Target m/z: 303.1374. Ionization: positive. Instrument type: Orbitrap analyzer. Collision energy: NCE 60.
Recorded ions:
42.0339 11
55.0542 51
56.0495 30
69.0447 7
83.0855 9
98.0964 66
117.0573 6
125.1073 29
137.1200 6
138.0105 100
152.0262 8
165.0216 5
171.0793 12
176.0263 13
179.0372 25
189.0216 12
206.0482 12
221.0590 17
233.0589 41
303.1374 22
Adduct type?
[M+H]+
Mass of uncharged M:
302.1298
Assign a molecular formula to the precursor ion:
C16H20ClN4+
Major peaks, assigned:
233.0589 C11H10ClN4+, 221.0590 C10H10ClN4+, 98.0964 C6H12N+, 56.0495 C3H6N+, 55.0542 C4H7+
Which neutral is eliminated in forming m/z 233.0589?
C5H10
Proposed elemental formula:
C16H19ClN4
Structural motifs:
benzene ring, piperidine, aryl chloride
Enter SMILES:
Cc1nnc(-c2cccc(Cl)c2)nc1N1CCC(C)CC1
Identified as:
3-(3-chlorophenyl)-6-methyl-5-(4-methylpiperidin-1-yl)-1,2,4-triazine
